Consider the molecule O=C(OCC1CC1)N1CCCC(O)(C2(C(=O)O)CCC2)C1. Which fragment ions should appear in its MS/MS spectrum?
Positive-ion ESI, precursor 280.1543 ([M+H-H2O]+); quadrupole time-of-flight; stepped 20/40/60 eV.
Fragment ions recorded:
strong (>30%): 136.1123 [C9H14N+] 164.1076 [C10H14NO+] 182.1176 [C10H16NO2+] 208.0967 [C11H14NO3+] 234.1491 [C14H20NO2+] 236.1649 [C14H22NO2+] 280.1545 [C15H22NO4+]
medium (5-30%): 79.0542 [C6H7+] 91.0548 [C7H7+] 96.0812 [C6H10N+] 108.0811 [C7H10N+] 122.0960 [C8H12N+] 152.0709 [C8H10NO2+] 162.1268 180.1022 [C10H14NO2+] 190.1586 [C13H20N+] 208.1331 [C12H18NO2+] 218.1542 [C14H20NO+]
weak (<5%): 94.0659 [C6H8N+] 134.0974 [C9H12N+]
